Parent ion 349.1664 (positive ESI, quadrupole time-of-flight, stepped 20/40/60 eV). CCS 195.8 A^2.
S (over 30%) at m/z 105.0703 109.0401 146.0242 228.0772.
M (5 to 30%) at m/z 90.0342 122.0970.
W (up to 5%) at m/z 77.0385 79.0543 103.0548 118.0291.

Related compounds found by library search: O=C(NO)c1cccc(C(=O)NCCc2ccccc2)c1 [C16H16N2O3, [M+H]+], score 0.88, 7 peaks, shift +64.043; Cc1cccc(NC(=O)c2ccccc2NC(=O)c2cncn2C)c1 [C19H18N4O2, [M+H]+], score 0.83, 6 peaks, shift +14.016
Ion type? [M+H]+
Uncharged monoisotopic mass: 348.1586
Write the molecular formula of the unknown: C20H20N4O2
Diagnostic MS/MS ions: 77.0385 = phenyl
Key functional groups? amide, benzene ring, pyrazole
Structure, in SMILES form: Cc1ccc(CNC(=O)c2ccccc2NC(=O)c2ccnn2C)cc1
